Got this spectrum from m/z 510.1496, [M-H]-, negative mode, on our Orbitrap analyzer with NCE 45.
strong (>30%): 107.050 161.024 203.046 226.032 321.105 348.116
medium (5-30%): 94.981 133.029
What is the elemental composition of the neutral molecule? C29H25N3O4S
Write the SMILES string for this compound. C(=O)(c1ccccc1C)N1CCc2cc(-c3nc(NC(=O)Cc4ccc5c(c4)OCO5)sc3C)ccc21
